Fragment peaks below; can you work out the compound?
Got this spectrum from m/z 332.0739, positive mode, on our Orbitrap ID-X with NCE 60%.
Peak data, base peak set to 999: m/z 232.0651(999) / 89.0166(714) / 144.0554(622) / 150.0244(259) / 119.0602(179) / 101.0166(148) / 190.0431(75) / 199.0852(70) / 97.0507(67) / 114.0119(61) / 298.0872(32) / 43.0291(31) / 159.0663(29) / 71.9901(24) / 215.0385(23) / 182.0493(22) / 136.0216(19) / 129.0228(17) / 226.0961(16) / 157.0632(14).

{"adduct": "[M+H]+", "formula": "C13H13N7S2", "groups": "aniline nitrogen; thioether; benzene ring", "smiles": "Cc1nnc(SCc2nc(N)nc(Nc3ccccc3)n2)s1"}
